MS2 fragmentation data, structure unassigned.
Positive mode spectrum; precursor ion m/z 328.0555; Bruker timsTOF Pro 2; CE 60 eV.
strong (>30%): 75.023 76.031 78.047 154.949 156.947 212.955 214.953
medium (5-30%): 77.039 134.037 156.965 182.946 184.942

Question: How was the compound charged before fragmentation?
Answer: [M+H]+
Question: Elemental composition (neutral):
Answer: C14H18BrNO3
Question: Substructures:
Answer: tertiary amine; benzene ring; morpholine; aryl bromide
Question: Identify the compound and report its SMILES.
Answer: CC1CN(Cc2cc3c(cc2Br)OCO3)CC(C)O1
